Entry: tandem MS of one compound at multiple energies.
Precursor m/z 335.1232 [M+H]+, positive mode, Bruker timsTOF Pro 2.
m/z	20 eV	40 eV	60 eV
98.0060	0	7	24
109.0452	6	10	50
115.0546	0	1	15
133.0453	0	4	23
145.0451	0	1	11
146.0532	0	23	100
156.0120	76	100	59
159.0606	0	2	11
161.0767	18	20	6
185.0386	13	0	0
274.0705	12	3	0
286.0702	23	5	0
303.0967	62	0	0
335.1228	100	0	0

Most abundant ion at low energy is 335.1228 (C17H20FN2O2S+); at high energy it is 146.0532 (C10H7F+).
1. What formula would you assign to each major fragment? 303.0967 C16H16FN2OS+; 286.0702 C16H13FNOS+; 274.0705 C15H13FNOS+; 161.0767 C11H10F+; 159.0606 C11H8F+; 156.0120 C6H6NO2S+; 146.0532 C10H7F+; 145.0451 C10H6F+
2. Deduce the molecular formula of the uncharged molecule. C17H19FN2O2S
3. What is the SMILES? COCc1nc(C(=O)N2CCCCC2c2ccc(F)cc2)cs1
